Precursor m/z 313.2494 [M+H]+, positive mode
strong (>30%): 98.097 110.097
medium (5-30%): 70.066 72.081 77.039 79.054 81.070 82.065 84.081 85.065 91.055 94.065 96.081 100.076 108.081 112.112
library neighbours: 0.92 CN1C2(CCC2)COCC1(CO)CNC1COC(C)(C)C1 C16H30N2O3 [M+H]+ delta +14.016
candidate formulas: C17H32N2O3 (+2.7 ppm), C15H29FN6 (-5.3 ppm), C17H32F4 (-6.1 ppm), C10H29FN8O2 (+7.6 ppm), C12H30F2N6O (-8.9 ppm)
formula: C17H32N2O3
fragments: 110.097 C7H12N+, 98.097 C6H12N+, 81.070 C6H9+
smiles: COC1(C(C)NCC2(CO)COCC3(CCC3)N2C)CCC1
instrument: Bruker timsTOF Pro 2
collision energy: 60 eV
ccs: 173.8
